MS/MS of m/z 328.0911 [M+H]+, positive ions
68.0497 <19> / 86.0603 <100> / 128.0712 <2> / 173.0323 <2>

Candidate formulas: C14H12F3N3O3 (+2.3 ppm), C11H17Cl2F2N5 (+2.8 ppm), C17H9N7O (-9.3 ppm), C13H18N3O3PS (+9.7 ppm); 70 CHNOPSFCl formulas within 10 ppm
From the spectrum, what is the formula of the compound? C14H12F3N3O3
Determine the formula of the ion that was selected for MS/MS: C14H13F3N3O3+
Which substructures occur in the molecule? amide, alcohol, benzene ring, pyrrolidine, aryl fluoride
Structure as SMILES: CC(=O)N1CC(O)CC1c1nc(-c2cc(F)c(F)c(F)c2)no1
MS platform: Bruker timsTOF Pro 2
Energy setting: 40 eV
CCS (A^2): 168.5
